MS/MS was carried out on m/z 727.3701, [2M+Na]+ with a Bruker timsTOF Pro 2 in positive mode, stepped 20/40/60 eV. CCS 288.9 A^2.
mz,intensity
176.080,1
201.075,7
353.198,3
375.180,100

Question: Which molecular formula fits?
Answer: C20H24N4O2
Question: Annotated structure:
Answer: Cc1ccc(C2(c3noc(-c4cc(C(C)C)[nH]n4)n3)CCOCC2)cc1
